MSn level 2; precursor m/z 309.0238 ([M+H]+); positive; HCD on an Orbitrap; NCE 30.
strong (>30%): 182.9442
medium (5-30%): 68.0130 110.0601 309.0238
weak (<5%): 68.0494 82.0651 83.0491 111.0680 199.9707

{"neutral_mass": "308.0160", "precursor_ion": "C13H14BrN2O2+", "fragments": "199.9707 C7H7BrNO+, 182.9442 C7H4BrO+, 110.0601 C6H8NO+, 68.0130 C3H2NO+", "formula": "C13H13BrN2O2", "rdbe": "8", "groups": "amide; ketone; benzene ring; aryl bromide", "smiles": "O=C1C=C(NNC(=O)c2ccccc2Br)CCC1"}
